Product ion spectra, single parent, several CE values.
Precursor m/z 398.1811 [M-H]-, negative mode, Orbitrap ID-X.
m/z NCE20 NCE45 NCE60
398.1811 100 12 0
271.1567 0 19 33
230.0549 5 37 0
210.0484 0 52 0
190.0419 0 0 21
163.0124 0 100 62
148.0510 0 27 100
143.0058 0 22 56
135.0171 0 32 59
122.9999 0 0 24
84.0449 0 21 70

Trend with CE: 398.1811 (C18H23F3N5O2-) dominant early, 148.0510 (C7H6N3O-) dominant late.
1. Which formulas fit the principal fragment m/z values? 271.1567 C15H19N4O-, 230.0549 C9H7F3N3O-, 210.0484 C9H6F2N3O-, 190.0419 C9H5FN3O-, 148.0510 C7H6N3O-, 84.0449 C4H6NO-
2. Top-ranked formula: C18H24F3N5O2
3. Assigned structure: O=C(Nc1cn(CC(F)(F)F)nc1C1CC1)N1CCC(N2CCCC2=O)CC1
